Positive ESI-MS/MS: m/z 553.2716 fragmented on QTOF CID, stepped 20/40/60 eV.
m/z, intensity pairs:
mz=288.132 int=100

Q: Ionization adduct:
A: [2M+Na]+
Q: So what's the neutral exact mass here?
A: 265.1426
Q: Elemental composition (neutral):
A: C13H19N3O3
Q: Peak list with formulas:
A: 288.132 C13H19N3NaO3+
Q: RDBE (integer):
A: 6
